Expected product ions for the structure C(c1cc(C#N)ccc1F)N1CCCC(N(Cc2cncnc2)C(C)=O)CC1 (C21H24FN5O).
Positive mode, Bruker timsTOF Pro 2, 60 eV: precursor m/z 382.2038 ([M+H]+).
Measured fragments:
pico 107.0301 intens. 9 C7H4F+; pico 134.0411 intens. 100 C8H5FN+; pico 177.0832 intens. 11 C10H10FN2+
